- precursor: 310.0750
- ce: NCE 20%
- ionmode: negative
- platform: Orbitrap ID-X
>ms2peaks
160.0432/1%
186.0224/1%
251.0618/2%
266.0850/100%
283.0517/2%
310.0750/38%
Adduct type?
[M-H]-
Which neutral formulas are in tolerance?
C14H17NO5S (-1.5 ppm), C9H16Cl2FN7 (-1.8 ppm), C11H19Cl2F4N (-2.5 ppm); 22 CHNOPSFCl formulas within 5 ppm
Anyone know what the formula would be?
C14H17NO5S
Formula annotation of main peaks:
266.0850 C13H16NO3S-
What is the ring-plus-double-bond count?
7
Which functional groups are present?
carboxylic acid, methoxy, sulfonamide, benzene ring
Can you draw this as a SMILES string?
COc1cc(C(=O)O)ccc1S(=O)(=O)NC1CC=CCC1
